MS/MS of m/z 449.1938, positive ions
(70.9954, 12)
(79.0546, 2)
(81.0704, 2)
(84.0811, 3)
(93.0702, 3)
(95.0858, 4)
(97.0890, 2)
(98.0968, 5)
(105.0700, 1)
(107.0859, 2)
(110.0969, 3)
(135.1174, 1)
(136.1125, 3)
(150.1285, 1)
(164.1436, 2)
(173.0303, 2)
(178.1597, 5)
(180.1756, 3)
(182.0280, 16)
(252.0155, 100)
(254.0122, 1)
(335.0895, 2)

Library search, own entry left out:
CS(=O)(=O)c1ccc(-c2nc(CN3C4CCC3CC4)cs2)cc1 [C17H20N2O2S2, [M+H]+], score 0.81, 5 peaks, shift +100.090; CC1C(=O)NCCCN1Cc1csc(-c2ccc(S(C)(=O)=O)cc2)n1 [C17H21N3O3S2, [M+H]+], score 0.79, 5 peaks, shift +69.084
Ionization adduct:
[M+H]+
What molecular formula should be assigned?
C23H32N2O3S2
Characteristic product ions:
84.0811 = tetrahydropyridinium (piperidine type)
Structure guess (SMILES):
CC1CCC(O)C(C2CCCCN2Cc2csc(-c3ccc(S(C)(=O)=O)cc3)n2)C1
Which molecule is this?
2-(1-{[2-(4-methanesulfonylphenyl)-1,3-thiazol-4-yl]methyl}piperidin-2-yl)-4-methylcyclohexan-1-ol
Which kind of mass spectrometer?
Bruker timsTOF Pro 2
CE:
60 eV
CCS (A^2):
215.2
